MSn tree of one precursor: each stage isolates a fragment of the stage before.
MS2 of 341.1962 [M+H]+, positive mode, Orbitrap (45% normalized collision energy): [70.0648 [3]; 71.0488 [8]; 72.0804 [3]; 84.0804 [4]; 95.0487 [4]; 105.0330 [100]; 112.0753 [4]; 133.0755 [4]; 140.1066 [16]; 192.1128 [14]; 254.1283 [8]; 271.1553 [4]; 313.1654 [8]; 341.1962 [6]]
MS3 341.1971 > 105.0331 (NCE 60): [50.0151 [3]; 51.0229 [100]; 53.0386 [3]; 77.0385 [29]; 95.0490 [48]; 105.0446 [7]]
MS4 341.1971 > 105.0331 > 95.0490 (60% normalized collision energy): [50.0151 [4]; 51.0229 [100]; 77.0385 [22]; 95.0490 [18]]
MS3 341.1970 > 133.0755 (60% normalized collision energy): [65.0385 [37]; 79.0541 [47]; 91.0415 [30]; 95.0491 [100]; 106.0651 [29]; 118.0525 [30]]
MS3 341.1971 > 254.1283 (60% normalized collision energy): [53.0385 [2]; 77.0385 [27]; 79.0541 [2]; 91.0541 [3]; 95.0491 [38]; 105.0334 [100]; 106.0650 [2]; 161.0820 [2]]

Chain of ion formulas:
C19H25N4O2+ -(C12H20N4O)-> C7H5O+
C19H25N4O2+ -(C11H16N2O2)-> C8H9N2+
C19H25N4O2+ -(C4H9NO)-> C15H16N3O+
Q: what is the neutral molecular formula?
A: C19H24N4O2
Q: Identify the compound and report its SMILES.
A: O=C(Nc1cn[nH]c1C1CCCN(C2CCOC2)C1)c1ccccc1
